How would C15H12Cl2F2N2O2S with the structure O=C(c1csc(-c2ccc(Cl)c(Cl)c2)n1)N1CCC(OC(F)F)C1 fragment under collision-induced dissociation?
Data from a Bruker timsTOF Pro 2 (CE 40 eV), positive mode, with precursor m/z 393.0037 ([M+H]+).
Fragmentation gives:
mass/charge,Abundance,Ion
273.950,5,
255.939,100,C10H4Cl2NOS+
227.945,18,
192.975,2,
183.972,6,
